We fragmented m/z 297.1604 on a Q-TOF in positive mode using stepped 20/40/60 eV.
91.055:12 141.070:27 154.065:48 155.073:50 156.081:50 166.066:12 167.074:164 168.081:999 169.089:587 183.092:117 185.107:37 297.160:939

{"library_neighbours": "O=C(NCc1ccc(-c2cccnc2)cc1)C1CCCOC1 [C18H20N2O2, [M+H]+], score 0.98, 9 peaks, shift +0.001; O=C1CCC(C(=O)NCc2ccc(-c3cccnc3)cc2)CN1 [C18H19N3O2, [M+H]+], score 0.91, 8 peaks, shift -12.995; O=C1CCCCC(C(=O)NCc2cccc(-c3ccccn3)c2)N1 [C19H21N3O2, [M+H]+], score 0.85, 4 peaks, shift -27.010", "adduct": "[M+H]+", "neutral_mass": "296.1525", "formula": "C18H20N2O2", "fragments": "169.089 C12H11N+; 168.081 C12H10N+; 167.074 C12H9N+", "name": "N-{[4-(pyridin-3-yl)phenyl]methyl}oxane-4-carboxamide", "smiles": "O=C(NCc1ccc(-c2cccnc2)cc1)C1CCOCC1"}
